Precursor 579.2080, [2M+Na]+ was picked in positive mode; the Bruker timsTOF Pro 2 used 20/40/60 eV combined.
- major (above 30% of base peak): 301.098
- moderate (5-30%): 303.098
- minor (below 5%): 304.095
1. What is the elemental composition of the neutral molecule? C14H18N2O2S
2. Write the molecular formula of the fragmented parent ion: C28H36N4NaO4S2+
3. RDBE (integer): 7
